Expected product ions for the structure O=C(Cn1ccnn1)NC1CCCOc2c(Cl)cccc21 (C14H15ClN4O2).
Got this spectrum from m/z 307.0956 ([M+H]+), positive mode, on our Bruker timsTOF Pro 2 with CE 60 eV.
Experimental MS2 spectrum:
tall, above 30% of base peak: 115.0549 [C9H7+] 117.0704 [C9H9+] 125.0157 [C7H6Cl+] 127.0550 [C10H7+] 131.0497 [C9H7O+] 141.0107 [C7H6ClO+] 145.0656 [C10H9O+] 146.0729 | medium, 5-30%: 70.0412 [C2H4N3+] 77.0394 [C6H5+] 91.0550 [C7H7+] 103.0549 [C8H7+]
CCS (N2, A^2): 173.1
